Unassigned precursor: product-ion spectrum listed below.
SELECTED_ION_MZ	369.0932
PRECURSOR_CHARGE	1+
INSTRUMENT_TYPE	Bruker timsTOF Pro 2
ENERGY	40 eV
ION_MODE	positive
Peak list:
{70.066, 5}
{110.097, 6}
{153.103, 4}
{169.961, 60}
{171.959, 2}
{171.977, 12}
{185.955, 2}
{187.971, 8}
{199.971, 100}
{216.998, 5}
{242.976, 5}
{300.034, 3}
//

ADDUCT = [M+H]+
NEUTRAL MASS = 368.0848
PRECURSOR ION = C15H22BrN4O2+
FRAGMENTS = 199.971 C7H7BrNO+, 187.971 C6H7BrNO+, 171.977 C6H7BrN+, 169.961 C6H5BrN+, 110.097 C7H12N+
FORMULA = C15H21BrN4O2
RDBE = 7
GROUPS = methoxy, tertiary amine, urea, pyridine, aryl bromide
SMILES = COc1ncc(Br)cc1CNC(=O)NCC1CCN1C1CC1
NAME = 1-[(5-bromo-2-methoxypyridin-3-yl)methyl]-3-[(1-cyclopropylazetidin-2-yl)methyl]urea
